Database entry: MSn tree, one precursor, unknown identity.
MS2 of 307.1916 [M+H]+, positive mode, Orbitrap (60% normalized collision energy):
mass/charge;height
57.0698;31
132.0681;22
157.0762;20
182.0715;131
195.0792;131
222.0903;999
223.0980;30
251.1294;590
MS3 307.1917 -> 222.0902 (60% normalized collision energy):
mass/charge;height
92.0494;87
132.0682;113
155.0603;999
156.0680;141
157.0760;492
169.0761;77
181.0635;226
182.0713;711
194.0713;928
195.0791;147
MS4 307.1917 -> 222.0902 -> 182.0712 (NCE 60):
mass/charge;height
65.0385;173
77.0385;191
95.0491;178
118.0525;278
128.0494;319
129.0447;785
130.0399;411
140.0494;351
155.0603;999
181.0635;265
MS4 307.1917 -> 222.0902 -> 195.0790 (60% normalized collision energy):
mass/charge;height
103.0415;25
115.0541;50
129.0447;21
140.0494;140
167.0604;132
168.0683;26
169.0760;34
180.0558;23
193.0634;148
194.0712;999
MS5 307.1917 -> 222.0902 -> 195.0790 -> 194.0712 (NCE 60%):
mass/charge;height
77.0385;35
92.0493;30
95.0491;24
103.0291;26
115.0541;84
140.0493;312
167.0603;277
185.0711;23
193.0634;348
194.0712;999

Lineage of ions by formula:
C19H23N4+ -(C6H13)-> C13H10N4+ -(C2H2N)-> C11H8N3+
C19H23N4+ -(C6H13)-> C13H10N4+ -(CHN)-> C12H9N3+ -(H)-> C12H8N3+
{"formula": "C19H22N4", "smiles": "CCCc1cc(NC(C)CC)n2c(nc3ccccc32)c1C#N"}
